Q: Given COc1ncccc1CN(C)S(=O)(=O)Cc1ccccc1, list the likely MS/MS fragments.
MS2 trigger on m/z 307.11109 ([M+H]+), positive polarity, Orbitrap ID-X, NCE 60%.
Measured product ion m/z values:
44.04927:30 [C2H6N+]
80.04907:38 [C5H6N+]
91.05380:319 [C7H7+]
93.05691:42 [C6H7N+]
94.06471:26 [C6H8N+]
105.06947:20
108.04393:877 [C6H6NO+]
110.05958:92 [C6H8NO+]
122.05961:50 [C7H8NO+]
137.07051:999 [C7H9N2O+]
